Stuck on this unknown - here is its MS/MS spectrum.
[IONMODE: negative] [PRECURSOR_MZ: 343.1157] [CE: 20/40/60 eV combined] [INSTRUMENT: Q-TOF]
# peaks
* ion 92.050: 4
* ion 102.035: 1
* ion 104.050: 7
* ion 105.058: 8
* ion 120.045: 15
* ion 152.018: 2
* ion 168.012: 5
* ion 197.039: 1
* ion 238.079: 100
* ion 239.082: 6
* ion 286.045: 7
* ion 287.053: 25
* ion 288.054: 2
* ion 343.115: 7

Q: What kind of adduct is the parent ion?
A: [M-H]-
Q: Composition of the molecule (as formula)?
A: C15H24N2O3S2
Q: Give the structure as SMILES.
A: CC(C)(C)S(=O)Cc1cccc(NS(=O)(=O)N2CCCC2)c1
Q: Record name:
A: N-{3-[(2-methylpropane-2-sulfinyl)methyl]phenyl}pyrrolidine-1-sulfonamide
